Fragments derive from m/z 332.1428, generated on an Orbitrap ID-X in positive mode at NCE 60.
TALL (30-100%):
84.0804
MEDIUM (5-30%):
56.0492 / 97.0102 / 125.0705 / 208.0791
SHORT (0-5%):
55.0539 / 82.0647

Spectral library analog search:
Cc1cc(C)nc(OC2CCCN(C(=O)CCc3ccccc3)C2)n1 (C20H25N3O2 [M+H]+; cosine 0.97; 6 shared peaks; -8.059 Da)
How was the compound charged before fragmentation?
[M+H]+
Calc. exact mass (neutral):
331.1354
Candidate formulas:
C17H21N3O2S (+0.2 ppm), C12H24F2NO5P (-1.5 ppm), C14H25ClF3NS (+2.1 ppm), C14H19F6NO (-4.7 ppm); 27 CHNOPSFCl formulas within 5 ppm
Give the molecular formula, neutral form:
C17H21N3O2S
Give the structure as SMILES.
Cc1cc(C)nc(OC2CCCN(C(=O)Cc3ccsc3)C2)n1
